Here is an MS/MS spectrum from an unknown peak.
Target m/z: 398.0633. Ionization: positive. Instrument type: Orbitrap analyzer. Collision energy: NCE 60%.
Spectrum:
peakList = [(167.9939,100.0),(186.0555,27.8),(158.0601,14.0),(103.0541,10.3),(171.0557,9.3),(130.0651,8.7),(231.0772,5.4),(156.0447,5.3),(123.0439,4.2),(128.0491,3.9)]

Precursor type [M+H]+; M(neutral) = 398.0633 - 1.0073 = 397.0560 Da.
Even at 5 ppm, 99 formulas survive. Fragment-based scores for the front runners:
C15H12FN3O9 +0.7 ppm, 100%
C12H12F4N5O4P -0.7 ppm, 100%
C13H12ClF4N5O3 -1.1 ppm, 100%
C13H14F3N3O6S +1.2 ppm, 100%
C19H15N3O3S2 +1.4 ppm, 100%
The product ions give C19H15N3O3S2 and C15H12FN3O9 the same support; formula: C19H15N3O3S2 (+1.4 ppm, RDBE 14).
Sub-formulas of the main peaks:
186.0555 C11H8NO2+, loss of C8H8N2OS2
171.0557 C10H7N2O+, loss of C9H9NO2S2
167.9939 C7H6NS2+, loss of C12H10N2O3
158.0601 C10H8NO+, loss of C9H8N2O2S2
103.0541 C8H7+, loss of C11H9N3O3S2
What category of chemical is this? Hydroxycinnamic acids and derivatives
Result: Tyrphostin AG 825 | C19H15N3O3S2 | COc1cc(C=C(C#N)C(N)=O)cc(CSc2nc3ccccc3s2)c1O
